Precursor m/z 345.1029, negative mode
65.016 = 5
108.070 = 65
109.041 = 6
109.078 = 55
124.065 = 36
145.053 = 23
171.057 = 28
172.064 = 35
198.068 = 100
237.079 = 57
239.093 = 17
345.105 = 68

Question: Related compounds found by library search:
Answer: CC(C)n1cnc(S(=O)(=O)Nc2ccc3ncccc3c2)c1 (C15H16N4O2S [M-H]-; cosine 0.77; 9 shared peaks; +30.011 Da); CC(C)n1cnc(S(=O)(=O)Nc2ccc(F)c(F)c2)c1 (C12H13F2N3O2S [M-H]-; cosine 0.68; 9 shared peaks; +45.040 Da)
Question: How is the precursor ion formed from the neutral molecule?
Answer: [M-H]-
Question: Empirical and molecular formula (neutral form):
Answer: C16H18N4O3S
Question: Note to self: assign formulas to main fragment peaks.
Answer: 171.057 C10H7N2O-, 109.078 C6H9N2-, 108.070 C6H8N2-, 65.016 C3HN2-
Question: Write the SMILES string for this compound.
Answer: Cc1cc2cc(NS(=O)(=O)c3cn(C(C)C)cn3)ccc2[nH]c1=O
Question: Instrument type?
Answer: Bruker timsTOF Pro 2
Question: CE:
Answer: 40 eV
Question: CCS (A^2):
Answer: 187.8
